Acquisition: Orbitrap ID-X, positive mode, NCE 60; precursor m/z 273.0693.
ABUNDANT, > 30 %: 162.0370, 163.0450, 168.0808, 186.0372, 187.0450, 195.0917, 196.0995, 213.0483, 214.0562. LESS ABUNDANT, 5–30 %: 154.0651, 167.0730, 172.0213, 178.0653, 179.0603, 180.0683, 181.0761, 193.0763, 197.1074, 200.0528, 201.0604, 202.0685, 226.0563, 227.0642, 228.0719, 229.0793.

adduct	[M+H]+
neutral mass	272.0619
formula	C14H12N2O2S
smiles	Cc1cc(C)c2c(-n3cccc3)c(C(=O)O)sc2n1
